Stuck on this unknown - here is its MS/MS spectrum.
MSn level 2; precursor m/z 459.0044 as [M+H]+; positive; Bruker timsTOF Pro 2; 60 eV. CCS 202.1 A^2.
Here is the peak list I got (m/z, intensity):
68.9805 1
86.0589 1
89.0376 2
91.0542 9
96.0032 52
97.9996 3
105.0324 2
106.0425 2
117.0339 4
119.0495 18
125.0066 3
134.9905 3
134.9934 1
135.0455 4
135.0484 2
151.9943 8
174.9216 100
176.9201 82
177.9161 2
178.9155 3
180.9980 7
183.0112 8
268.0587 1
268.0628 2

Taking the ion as [M+H]+, the neutral mass is 459.0044 - 1.0073 = 457.9971 Da.
The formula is C17H19BrN2O4S2 (+0.4 ppm, RDBE 9).
Fragment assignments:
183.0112 C8H7O3S+, loss of C9H13BrN2OS
174.9216 C5H4BrS+, loss of C12H16N2O4S
134.9905 C7H3OS+, loss of C10H17BrN2O3S
119.0495 C8H7O+, loss of C9H13BrN2O3S2
117.0339 C8H5O+, loss of C9H15BrN2O3S2
96.0032 C5H4S+, loss of C12H16BrN2O4S
91.0542 C7H7+, loss of C10H13BrN2O4S2
In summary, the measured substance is Cc1ccc(C(=O)NCc2ccc(Br)s2)cc1S(=O)(=O)N1CCOCC1, of composition C17H19BrN2O4S2.
Closely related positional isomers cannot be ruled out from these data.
